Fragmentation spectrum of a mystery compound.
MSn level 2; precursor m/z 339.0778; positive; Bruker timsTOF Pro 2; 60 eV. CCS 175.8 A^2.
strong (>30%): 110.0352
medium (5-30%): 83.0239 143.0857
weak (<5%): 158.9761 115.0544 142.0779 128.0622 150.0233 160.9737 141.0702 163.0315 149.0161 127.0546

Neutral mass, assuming [M+H]+: 339.0778 - 1.0073 = 338.0705 Da.
We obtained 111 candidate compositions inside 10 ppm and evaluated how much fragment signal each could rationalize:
C10H13ClF2N6O3 -0.1 ppm, 99%
C15H16Cl2N4O +1.2 ppm, 97%
C11H17ClFN4O3P -1.7 ppm, 98%
C14H16ClN4O2P +1.7 ppm, 98%
C13H12ClFN6O2 +3.2 ppm, 100%
Parsimony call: C15H16Cl2N4O (+1.2 ppm, RDBE 9) beats C13H12ClFN6O2, which covers the fragments equally but needs more heteroatom kinds.
Key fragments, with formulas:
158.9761 C7H5Cl2+, loss of C8H12N4O
143.0857 C11H11+, loss of C4H6Cl2N4O
142.0779 C11H10+, loss of C4H7Cl2N4O
115.0544 C9H7+, loss of C6H10Cl2N4O
110.0352 C4H4N3O+, loss of C11H13Cl2N
Substructure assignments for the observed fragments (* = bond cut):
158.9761 *C(*)c1c(Cl)cccc1Cl
110.0352 *C(=O)c1ncn(C)n1
Spectrum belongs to 4-(2,6-dichlorophenyl)-1-(1-methyl-1H-1,2,4-triazole-3-carbonyl)piperidine (C15H16Cl2N4O); structure given as Cn1cnc(C(=O)N2CCC(c3c(Cl)cccc3Cl)CC2)n1.
